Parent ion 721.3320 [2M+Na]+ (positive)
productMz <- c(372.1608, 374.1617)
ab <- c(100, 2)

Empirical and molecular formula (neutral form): C19H27NO3S
Which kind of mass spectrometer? Bruker timsTOF Pro 2
CE: 40 eV
CCS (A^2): 275.9
